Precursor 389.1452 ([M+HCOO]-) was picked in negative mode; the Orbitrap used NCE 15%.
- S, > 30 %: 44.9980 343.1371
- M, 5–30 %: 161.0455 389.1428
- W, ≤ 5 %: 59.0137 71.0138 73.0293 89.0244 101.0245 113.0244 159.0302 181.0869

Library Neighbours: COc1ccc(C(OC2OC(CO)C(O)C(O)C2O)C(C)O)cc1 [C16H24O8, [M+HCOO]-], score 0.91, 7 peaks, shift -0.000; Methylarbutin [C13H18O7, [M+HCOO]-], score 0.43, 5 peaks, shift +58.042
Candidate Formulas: C16H24O8 (-0.4 ppm), C11H25ClN4O6 (+2.1 ppm), C14H24ClF3N2O2 (-2.5 ppm), C15H19F3N4O2 (+2.9 ppm), C16H28Cl2F2O (-4.4 ppm); 32 CHNOPSFCl formulas within 5 ppm
Formula: C16H24O8
Fragments: 181.0869 C10H13O3-; 161.0455 C6H9O5-; 101.0245 C4H5O3-; 71.0138 C3H3O2-; 44.9980 CHO2-
Class: Carbohydrates and carbohydrate conjugates
Smiles: COc1ccc(C(O)C(C)OC2OC(CO)C(O)C(O)C2O)cc1
Name: (-)-erythro-Anethole glycol 2-glucoside
